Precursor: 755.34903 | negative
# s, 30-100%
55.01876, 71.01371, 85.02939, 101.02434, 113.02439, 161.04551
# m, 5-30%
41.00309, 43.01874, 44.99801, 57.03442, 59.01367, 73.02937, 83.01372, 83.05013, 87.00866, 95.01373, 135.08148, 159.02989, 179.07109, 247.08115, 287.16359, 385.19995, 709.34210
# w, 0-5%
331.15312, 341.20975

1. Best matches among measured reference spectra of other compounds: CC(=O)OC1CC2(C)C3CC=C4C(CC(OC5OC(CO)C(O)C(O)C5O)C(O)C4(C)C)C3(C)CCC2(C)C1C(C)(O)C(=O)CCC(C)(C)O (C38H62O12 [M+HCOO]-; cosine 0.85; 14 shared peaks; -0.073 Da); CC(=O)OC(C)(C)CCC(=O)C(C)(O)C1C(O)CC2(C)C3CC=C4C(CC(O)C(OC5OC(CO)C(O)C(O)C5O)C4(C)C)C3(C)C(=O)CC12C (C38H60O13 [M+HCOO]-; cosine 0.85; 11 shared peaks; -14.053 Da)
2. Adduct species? [M+HCOO]-
3. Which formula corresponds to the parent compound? C36H54O14
4. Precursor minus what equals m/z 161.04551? C31H46O11
5. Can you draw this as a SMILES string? COC1CC(OC2CCC3(C=O)C4CCC5(C)C(C6=CC(=O)OC6)CCC5(O)C4CCC3(O)C2)OC(C)C1OC1OC(CO)C(O)C(O)C1O
6. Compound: Strophanthin K
7. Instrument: Orbitrap ID-X, MSn scans merged into one pseudo-MS2
8. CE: merged NCE 20/30/40/60
